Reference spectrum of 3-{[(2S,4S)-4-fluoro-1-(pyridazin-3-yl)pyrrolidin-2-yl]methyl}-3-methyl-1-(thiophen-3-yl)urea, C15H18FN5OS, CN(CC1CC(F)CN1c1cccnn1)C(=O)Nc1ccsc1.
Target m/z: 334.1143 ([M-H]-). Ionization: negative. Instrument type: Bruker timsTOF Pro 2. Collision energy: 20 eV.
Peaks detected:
94.041 100 C4H4N3-
98.007 85 C4H4NS-
120.055 3 C6H6N3-
120.058 4
155.029 80 C6H7N2OS-
189.114 33 C10H13N4-
314.110 75 C15H16N5OS-
Ion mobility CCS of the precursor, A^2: 177.7
